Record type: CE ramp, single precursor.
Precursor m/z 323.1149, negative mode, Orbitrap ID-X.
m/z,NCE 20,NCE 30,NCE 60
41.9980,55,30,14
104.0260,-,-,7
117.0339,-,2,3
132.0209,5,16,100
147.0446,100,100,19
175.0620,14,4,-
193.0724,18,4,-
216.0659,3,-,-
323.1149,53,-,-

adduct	[M-H]-
formula	C17H16N4O3
smiles	COc1cccc2cc(C(=O)NC3CN(c4cnccn4)C3)oc12
